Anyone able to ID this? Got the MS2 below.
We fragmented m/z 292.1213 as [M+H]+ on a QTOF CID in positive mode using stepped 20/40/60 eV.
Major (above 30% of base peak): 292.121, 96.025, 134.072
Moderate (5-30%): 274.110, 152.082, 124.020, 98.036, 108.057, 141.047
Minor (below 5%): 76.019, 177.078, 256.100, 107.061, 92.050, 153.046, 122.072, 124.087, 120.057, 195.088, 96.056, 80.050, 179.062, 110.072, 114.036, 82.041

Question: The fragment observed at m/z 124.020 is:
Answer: C6H3FNO+
Question: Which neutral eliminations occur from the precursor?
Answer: H2O (water) to 274.110; H4O2 (two waters) to 256.100
Question: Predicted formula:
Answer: C13H14FN5O2
Question: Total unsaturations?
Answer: 9
Question: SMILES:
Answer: O=C(NCC1CCC(c2ncn[nH]2)O1)c1ncccc1F
